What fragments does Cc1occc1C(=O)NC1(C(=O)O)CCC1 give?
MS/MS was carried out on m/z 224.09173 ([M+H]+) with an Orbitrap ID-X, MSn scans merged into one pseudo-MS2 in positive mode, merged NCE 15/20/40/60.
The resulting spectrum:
	43.01788   26%
	53.03858   13%
	70.06493   21%
	109.02833   100%
	178.08628   10%
	206.08118   3%
	224.09157   5%
